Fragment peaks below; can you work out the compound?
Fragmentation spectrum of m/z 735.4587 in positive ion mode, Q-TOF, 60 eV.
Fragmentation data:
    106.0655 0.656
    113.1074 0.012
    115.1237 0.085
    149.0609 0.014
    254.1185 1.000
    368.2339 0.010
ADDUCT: [2M+H]+
NEUTRAL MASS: 367.2260
PRECURSOR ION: C44H59N6O4+
FRAGMENTS: 254.1185 C16H16NO2+; 115.1237 C6H15N2+; 106.0655 C7H8N+
FORMULA: C22H29N3O2
RDBE: 10
GROUPS: amide, tertiary amine, benzene ring, piperazine
SMILES: CCN1CCN(Cc2ccc(NC(=O)CCOc3ccccc3)cc2)CC1
